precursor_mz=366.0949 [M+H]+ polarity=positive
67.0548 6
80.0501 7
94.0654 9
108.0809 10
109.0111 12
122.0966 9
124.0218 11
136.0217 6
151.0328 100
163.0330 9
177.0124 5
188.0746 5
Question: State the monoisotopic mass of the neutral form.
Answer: 365.0868
Question: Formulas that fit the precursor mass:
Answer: C16H16F5NOS (+1.0 ppm), C16H19N3O3S2 (+2.3 ppm), C11H19F4N3O2S2 (+5.9 ppm), C12H21ClN5O2PS (+9.3 ppm), C15H18ClF2NO5 (+9.5 ppm); 121 CHNOPSFCl formulas within 10 ppm
Question: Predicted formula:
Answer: C16H19N3O3S2
Question: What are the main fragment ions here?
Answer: 163.0330 C8H7N2S+, 151.0328 C7H7N2S+, 122.0966 C8H12N+, 108.0809 C7H10N+, 94.0654 C6H8N+
Question: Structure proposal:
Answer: O=C(CN1CCS(=O)(=O)CC1C1CC1)Nc1nc2ccccc2s1
Question: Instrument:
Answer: Bruker timsTOF Pro 2
Question: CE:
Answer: 60 eV
Question: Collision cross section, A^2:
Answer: 182.3
